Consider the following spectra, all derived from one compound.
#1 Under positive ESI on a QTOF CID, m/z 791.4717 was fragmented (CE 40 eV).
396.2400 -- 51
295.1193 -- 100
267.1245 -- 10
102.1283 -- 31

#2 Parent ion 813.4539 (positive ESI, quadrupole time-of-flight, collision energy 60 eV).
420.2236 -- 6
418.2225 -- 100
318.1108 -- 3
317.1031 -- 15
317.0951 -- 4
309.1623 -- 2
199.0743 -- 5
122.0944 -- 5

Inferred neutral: 395.2322 from 791.4717 as [2M+H]+, 395.2323 from 813.4539 as [2M+Na]+
Formula: C22H29N5O2
Fragments: from the [2M+Na]+ precursor, 418.2225 C22H29N5NaO2+, 317.1031 C18H13N4O2+, 122.0944 C6H13NNa+
Smiles: CCCN(C(=O)c1ccccc1NCc1cc(-c2cnn(C)c2C)no1)C(C)C
